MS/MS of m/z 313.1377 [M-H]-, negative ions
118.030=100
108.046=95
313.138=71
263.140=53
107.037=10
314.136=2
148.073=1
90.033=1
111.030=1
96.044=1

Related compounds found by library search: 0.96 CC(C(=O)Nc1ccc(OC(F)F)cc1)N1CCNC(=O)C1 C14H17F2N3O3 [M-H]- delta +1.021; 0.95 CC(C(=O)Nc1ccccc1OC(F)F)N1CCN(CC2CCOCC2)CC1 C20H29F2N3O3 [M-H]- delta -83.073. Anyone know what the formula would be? C15H20F2N2O3. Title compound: N-[2-(difluoromethoxy)phenyl]-2-(3-hydroxy-4-methylpyrrolidin-1-yl)propanamide. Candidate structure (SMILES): c1(NC(=O)C(C)N2CC(C)C(O)C2)ccccc1OC(F)F. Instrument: Bruker timsTOF Pro 2. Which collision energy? stepped 20/40/60 eV. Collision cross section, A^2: 169.5.
